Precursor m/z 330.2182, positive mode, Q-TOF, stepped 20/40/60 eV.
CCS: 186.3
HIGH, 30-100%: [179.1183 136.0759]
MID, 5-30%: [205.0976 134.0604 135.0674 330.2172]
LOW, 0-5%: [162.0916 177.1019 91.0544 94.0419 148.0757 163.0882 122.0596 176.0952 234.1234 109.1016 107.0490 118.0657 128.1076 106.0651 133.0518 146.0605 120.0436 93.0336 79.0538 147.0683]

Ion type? [M+H]+. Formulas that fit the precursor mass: C19H27N3O2 (+1.8 ppm), C16H31ClF3N (+3.7 ppm), C14H28ClN7 (+4.4 ppm), C16H28F5N (-9.9 ppm), C15H23N9 (+10.0 ppm); 20 CHNOPSFCl formulas within 10 ppm. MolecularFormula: C19H27N3O2. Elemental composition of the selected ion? C19H28N3O2+. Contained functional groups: phenol; aniline nitrogen; urea; benzene ring; piperazine. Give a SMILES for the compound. O=C(NCC1(C2CC2)CCC1)N1CCN(c2cccc(O)c2)CC1.
